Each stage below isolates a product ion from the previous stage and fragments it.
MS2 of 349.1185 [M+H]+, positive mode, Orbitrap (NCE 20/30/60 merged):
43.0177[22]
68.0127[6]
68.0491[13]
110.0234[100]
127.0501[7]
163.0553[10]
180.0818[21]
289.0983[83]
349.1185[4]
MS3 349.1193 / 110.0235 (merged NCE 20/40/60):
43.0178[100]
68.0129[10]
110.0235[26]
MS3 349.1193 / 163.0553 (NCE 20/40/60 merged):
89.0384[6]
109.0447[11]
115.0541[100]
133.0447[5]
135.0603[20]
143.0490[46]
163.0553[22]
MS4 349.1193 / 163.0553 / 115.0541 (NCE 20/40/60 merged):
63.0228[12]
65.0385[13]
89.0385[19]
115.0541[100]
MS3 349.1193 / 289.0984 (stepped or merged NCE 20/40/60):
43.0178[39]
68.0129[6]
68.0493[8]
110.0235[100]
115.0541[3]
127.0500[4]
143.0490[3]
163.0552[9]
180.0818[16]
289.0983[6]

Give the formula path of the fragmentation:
C17H18FN2O5+, minus C12H14FNO3 gives C5H4NO2+
C17H18FN2O5+, minus C7H10N2O4 gives C10H8FO+, minus CHFO gives C9H7+
C17H18FN2O5+, minus C2H4O2 gives C15H14FN2O3+
Q: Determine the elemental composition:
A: C17H17FN2O5
Q: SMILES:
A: COC(=O)C1CC(Oc2ccccc2F)CN1C(=O)c1cc(C)on1
